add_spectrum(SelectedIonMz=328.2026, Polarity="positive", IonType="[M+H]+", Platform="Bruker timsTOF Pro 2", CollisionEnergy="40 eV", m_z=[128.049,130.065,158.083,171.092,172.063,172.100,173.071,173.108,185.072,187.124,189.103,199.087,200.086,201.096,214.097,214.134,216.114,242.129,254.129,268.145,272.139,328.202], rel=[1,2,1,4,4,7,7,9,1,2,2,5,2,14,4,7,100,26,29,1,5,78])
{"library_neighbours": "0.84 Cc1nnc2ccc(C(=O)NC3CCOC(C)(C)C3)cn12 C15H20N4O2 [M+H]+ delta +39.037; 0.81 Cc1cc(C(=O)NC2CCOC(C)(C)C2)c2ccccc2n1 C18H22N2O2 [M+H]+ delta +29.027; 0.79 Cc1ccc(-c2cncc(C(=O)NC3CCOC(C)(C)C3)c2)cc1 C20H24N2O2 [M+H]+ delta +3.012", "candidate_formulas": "C12H25N9S (-0.1 ppm), C10H27FN7O2P (+1.6 ppm), C19H25N3O2 (+2.0 ppm), C14H25F4N3O (+6.0 ppm); 27 CHNOPSFCl formulas within 10 ppm", "formula": "C19H25N3O2", "fragments": "254.129 C15H16N3O+; 242.129 C14H16N3O+; 216.114 C12H14N3O+; 173.108 C11H13N2+; 173.071 C10H9N2O+", "smiles": "CN(C)c1cc(C(=O)NC2CCOC(C)(C)C2)c2ccccc2n1"}
